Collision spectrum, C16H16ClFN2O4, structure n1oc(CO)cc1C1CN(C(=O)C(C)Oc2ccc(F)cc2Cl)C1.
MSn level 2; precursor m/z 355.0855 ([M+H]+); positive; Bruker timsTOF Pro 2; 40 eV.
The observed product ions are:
(68.049, 5) = C4H6N+; (82.064, 6) = C5H8N+; (106.065, 4) = C7H8N+; (109.045, 8) = C7H6F+; (123.055, 7) = C6H7N2O+; (126.055, 100) = C6H8NO2+; (151.087, 8) = C8H11N2O+; (155.081, 14) = C7H11N2O2+; (167.081, 5) = C8H11N2O2+; (173.016, 11) = C8H7ClFO+; (181.098, 7); (210.098, 6) = C10H14N2O3+.
